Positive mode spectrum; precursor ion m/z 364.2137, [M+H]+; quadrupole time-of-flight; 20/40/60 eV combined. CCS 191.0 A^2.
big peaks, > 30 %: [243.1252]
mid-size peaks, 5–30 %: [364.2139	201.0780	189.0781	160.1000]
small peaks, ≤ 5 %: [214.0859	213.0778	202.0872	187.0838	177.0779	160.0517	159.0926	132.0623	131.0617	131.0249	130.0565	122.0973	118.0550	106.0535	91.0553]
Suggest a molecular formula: C21H25N5O
Connectivity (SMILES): Cc1noc(-c2cccnc2NCC(C2CC2)N(C)Cc2ccccc2)n1
Which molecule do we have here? N-{2-[benzyl(methyl)amino]-2-cyclopropylethyl}-3-(3-methyl-1,2,4-oxadiazol-5-yl)pyridin-2-amine
